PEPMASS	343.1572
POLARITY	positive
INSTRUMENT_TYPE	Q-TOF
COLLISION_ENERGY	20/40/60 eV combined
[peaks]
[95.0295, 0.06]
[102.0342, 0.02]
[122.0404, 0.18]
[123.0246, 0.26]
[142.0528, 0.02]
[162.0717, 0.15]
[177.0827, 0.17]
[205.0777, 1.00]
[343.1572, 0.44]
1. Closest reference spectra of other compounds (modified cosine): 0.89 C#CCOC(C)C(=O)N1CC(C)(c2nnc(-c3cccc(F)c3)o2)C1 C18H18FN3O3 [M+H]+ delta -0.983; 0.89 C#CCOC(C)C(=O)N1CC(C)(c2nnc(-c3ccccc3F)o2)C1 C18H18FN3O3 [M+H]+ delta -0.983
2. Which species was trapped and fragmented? [M+H]+
3. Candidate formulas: C11H19FN10S (+0.1 ppm), C18H19FN4O2 (+2.1 ppm), C14H28Cl2N2O3 (+6.5 ppm); 57 CHNOPSFCl formulas within 10 ppm
4. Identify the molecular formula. C18H19FN4O2
5. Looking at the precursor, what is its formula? C18H20FN4O2+
6. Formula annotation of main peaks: 205.0777 C11H10FN2O+; 177.0827 C10H10FN2+; 95.0295 C6H4F+
7. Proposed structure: CCC(C)(C#N)C(=O)N1CC(C)(c2nnc(-c3ccccc3F)o2)C1
